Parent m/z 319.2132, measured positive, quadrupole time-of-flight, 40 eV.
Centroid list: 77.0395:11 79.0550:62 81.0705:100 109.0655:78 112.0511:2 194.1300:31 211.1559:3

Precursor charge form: [M+H]+. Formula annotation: C17H26N4O2. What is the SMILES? CC(C(=O)NC1CCCCC1Cc1n[nH]c(=O)n1C)=C1CCC1.
